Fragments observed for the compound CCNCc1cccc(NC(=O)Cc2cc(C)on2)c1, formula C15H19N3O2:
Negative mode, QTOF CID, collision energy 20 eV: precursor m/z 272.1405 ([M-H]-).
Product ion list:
>30%	96.046 [C5H6NO-], 272.141 [C15H18N3O2-]
5-30%	78.035 [C5H4N-], 230.129 [C13H16N3O-]
<5%	94.030 [C5H4NO-], 122.023 [C6H4NO2-]
CCS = 173.7
